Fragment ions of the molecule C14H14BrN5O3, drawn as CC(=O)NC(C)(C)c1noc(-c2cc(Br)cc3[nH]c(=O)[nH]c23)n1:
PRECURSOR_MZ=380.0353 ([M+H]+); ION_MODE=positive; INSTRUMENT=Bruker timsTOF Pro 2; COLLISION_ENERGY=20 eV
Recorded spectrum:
abundant, >30%: 320.9990 [C12H10BrN4O2+] / 338.0250 [C12H13BrN5O2+] / 380.0345 [C14H15BrN5O3+]. less abundant, 5-30%: 100.0762 [C5H10NO+] / 238.9459 / 242.0805.
CCS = 181.3
